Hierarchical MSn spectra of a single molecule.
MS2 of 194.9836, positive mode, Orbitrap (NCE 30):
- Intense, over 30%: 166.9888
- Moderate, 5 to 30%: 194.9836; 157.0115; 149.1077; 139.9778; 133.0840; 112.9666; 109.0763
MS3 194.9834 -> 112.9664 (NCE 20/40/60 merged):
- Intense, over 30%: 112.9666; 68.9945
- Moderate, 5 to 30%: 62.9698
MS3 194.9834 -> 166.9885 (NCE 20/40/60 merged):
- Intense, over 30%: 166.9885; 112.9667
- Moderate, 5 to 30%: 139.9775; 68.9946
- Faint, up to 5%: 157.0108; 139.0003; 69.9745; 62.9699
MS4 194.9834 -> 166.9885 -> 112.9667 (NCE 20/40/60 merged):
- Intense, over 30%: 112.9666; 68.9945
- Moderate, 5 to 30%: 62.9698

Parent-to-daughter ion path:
C5H2F3N2OS+ -(CO)-> C4H2F3N2S+ -(C2H2N2)-> C2F3S+
ADDUCT: [M+H-H2O]+
FORMULA: C5H3F3N2O2S
SMILES: Nc1nc(C(=O)O)c(C(F)(F)F)s1
